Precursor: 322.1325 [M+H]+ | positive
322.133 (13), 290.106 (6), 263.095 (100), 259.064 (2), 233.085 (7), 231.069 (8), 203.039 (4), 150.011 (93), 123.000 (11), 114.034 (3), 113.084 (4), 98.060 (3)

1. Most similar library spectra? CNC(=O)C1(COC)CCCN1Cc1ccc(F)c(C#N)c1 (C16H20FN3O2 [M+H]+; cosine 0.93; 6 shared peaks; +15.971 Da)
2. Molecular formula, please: C16H20ClN3O2
3. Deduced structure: CNC(=O)C1(COC)CCCN1Cc1ccc(Cl)cc1C#N
4. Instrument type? Bruker timsTOF Pro 2
5. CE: 20/40/60 eV combined
6. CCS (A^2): 174.6
